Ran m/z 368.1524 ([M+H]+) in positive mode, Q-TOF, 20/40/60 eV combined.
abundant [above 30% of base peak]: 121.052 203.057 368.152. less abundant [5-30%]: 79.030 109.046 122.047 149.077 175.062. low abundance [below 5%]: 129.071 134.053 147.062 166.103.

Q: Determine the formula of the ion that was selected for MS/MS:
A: C19H19FN5O2+
Q: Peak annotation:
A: 203.057 C9H7N4O2+; 166.103 C10H13FN+; 149.077 C10H10F+; 134.053 C9H7F+; 109.046 C7H6F+
Q: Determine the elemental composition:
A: C19H18FN5O2
Q: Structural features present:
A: amide; benzene ring; pyrrolidine; pyrimidine; aryl fluoride
Q: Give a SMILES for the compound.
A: O=C(CCc1nc(-c2ncccn2)no1)N1CCCC1c1cccc(F)c1
Q: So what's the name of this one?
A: 1-[2-(3-fluorophenyl)pyrrolidin-1-yl]-3-[3-(pyrimidin-2-yl)-1,2,4-oxadiazol-5-yl]propan-1-one
